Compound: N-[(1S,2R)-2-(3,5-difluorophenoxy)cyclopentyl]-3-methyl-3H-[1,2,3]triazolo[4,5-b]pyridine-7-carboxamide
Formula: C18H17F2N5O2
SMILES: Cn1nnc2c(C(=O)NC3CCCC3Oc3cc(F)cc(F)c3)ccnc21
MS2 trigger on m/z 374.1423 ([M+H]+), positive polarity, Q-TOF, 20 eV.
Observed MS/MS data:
161.0463	8
178.0731	18
197.0778	5
226.1092	30
244.1200	100
374.1427	60
Collision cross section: 180.2
